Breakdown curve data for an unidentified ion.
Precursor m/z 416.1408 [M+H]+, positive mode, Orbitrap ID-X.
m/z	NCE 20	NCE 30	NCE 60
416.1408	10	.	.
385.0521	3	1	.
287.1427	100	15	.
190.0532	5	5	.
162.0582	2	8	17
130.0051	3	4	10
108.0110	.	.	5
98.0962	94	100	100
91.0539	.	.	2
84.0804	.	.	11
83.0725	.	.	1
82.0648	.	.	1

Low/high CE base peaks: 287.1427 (C13H23N2O3S+) / 98.0962 (C6H12N+).
FRAGMENTS	287.1427 C13H23N2O3S+; 162.0582 C6H12NO2S+; 98.0962 C6H12N+; 84.0804 C5H10N+
FORMULA	C18H26ClN3O4S
NAME	3-chloro-4-{[1-(1-methanesulfonylpiperidine-4-carbonyl)piperidin-4-yl]methoxy}pyridine
SMILES	C1CC(C(=O)N2CCC(COc3ccncc3Cl)CC2)CCN1S(C)(=O)=O
